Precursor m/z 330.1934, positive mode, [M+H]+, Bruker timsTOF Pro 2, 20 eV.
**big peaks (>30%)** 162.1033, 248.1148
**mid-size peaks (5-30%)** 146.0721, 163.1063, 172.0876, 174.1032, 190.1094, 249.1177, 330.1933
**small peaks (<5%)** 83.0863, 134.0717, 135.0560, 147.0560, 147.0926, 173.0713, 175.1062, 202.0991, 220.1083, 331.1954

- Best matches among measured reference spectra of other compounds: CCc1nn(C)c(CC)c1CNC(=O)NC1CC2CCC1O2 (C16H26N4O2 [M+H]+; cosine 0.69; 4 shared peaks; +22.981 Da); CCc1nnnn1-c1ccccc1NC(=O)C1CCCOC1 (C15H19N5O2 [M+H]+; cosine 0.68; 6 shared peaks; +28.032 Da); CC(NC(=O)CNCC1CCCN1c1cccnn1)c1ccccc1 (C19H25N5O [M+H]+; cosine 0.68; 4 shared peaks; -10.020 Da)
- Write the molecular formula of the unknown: C17H23N5O2
- What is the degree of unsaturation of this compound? 9
- Which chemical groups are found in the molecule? amide; benzene ring
- Putative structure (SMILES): CCc1nnnn1-c1ccccc1NC(=O)COC1CCCCC1
